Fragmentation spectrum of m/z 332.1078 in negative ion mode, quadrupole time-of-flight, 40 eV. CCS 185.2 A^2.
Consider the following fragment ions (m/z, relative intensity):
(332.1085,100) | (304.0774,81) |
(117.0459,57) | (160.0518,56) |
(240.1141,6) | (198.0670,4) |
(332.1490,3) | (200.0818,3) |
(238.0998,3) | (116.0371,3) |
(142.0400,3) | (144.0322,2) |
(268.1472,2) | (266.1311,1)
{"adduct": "[M-H]-", "neutral_mass": "333.1147", "fragments": "304.0774 C14H14N3O3S-; 240.1141 C14H14N3O-; 200.0818 C11H10N3O-; 198.0670 C11H8N3O-; 160.0518 C8H6N3O-; 117.0459 C7H5N2-", "formula": "C16H19N3O3S", "rdbe": "9", "groups": "amide; sulfone; benzene ring; imidazole", "smiles": "O=C(NC1CCS(=O)(=O)C2(CCC2)C1)c1ccc2[nH]cnc2c1"}
